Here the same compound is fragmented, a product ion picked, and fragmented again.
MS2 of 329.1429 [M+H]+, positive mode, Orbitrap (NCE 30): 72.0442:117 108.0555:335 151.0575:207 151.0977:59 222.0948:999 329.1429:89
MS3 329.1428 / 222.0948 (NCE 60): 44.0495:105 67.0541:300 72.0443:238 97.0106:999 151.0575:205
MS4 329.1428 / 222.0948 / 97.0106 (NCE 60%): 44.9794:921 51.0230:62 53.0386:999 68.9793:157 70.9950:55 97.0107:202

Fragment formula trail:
C17H21N4OS+, minus C5H5N3 gives C12H16NOS+, minus C7H11NO gives C5H5S+
{"formula": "C17H20N4OS", "smiles": "O=C(NCCn1ccn2nccc12)C1(c2cccs2)CCCC1"}
